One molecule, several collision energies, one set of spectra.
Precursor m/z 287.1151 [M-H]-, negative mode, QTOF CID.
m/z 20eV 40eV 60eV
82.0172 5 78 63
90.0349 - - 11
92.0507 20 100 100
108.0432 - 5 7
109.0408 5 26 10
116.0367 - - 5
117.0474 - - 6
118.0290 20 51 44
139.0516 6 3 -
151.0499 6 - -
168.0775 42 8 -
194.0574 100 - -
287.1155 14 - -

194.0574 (C8H8N3O3-) is most intense at low collision energy but is overtaken by 92.0507 (C6H6N-) at high collision energy.
Give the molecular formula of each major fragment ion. 194.0574 C8H8N3O3-; 168.0775 C7H10N3O2-; 118.0290 C7H4NO-; 109.0408 C5H5N2O-; 92.0507 C6H6N-; 90.0349 C6H4N-; 82.0172 C3H2N2O-. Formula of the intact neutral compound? C14H16N4O3. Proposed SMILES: O=C(Cc1ccncc1)NC1COCC1Oc1cn[nH]c1.
